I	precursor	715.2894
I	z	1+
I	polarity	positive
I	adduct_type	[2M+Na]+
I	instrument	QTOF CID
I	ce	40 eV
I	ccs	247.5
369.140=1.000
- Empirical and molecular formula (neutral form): C16H21F3N2O3
